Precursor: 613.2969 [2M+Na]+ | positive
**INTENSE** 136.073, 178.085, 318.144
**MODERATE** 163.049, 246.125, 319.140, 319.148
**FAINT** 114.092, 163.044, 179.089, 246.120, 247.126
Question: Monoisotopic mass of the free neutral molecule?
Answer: 295.1532
Question: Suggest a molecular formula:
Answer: C14H21N3O4
Question: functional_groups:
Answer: carboxylic acid, amide, pyrazole
Question: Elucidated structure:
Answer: OC(=O)CCN(CC1CCCO1)C(=O)c1cnn(CC)c1
Question: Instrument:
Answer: Bruker timsTOF Pro 2
Question: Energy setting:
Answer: 60 eV
Question: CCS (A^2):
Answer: 239.1
